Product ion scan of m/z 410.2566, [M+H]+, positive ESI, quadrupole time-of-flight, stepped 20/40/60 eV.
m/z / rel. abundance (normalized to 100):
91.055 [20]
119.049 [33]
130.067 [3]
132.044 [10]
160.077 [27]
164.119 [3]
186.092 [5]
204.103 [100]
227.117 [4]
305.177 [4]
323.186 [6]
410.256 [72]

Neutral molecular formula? C23H31N5O2. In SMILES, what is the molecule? CC1c2nnc(C3CCCC3)n2CCN1C(=O)c1ccccc1CN1CCOCC1.
